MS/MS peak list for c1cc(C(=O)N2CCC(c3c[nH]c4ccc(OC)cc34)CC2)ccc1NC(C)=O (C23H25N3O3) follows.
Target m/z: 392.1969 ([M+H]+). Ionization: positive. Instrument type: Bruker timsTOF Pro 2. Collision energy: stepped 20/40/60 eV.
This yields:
[92.0498,129] <C6H6N+>
[120.0448,921] <C7H6NO+>
[121.0289,128]
[162.0557,999] <C9H8NO2+>
[392.1982,266] <C23H26N3O3+>
